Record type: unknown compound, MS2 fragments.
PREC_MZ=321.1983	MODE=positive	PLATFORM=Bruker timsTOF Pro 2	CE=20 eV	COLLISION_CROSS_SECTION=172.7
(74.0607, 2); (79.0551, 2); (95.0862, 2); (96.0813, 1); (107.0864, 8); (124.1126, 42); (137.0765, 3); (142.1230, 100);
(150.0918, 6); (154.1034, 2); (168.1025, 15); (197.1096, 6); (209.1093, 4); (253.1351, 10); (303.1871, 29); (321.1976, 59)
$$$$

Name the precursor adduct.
[M+H]+
Neutral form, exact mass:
320.1900
What's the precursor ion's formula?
C18H26FN2O2+
Note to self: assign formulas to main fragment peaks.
303.1871 C18H24FN2O+, 253.1351 C13H18FN2O2+, 168.1025 C9H14NO2+, 142.1230 C8H16NO+, 124.1126 C8H14N+
Which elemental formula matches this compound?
C18H25FN2O2
double_bond_equivalents:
7
What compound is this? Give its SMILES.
Cc1cc(F)ccc1CCNC(=O)N1CCC(O)CC12CCC2
